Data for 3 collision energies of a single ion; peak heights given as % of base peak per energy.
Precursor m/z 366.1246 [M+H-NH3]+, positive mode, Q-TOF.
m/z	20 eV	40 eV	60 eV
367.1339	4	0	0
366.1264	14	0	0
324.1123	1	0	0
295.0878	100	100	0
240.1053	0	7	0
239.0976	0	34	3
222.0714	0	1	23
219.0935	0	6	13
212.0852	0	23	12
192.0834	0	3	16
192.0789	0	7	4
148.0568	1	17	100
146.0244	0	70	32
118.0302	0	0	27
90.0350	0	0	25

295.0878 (C17H12FN2O2+) dominates at low energy and 148.0568 (C9H7FN+) at high energy.
fragments: 295.0878 C17H12FN2O2+; 239.0976 C15H12FN2+; 148.0568 C9H7FN+
formula: C20H19FN4O3
smiles: NC(=O)CCNC(=O)c1cccc(NC(=O)Cc2c[nH]c3ccc(F)cc23)c1
name: 3-({3-[2-(5-fluoro-1H-indol-3-yl)acetamido]phenyl}formamido)propanamide
